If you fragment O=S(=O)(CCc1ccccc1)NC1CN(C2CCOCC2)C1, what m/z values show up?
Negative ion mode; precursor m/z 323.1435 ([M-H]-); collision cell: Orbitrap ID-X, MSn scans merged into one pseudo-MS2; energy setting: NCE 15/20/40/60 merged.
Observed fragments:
219.081	100	C8H15N2O3S-
63.962	92	O2S-
64.970	66	HO2S-
323.142	5	C16H23N2O3S-
